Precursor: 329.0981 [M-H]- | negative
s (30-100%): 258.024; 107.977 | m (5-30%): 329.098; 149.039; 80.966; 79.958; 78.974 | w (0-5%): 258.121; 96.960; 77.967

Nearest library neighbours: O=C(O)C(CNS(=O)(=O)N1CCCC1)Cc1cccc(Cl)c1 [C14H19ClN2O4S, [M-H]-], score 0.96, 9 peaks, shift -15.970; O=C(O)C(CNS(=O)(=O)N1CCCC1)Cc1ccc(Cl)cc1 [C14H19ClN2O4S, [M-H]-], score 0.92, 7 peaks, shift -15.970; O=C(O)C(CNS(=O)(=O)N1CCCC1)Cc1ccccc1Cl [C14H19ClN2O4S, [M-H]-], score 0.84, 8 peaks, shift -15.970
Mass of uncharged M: 330.1050
What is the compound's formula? C14H19FN2O4S
Can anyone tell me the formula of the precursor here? C14H18FN2O4S-
Write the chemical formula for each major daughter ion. 258.024 C10H9FNO4S-, 149.039 C4H9N2O2S-, 79.958 O3S-, 78.974 HNO2S-, 77.967 NO2S-
Structural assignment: O=C(O)C(CNS(=O)(=O)N1CCCC1)Cc1cccc(F)c1
Which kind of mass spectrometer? Bruker timsTOF Pro 2
Energy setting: stepped 20/40/60 eV
Collision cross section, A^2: 174.0
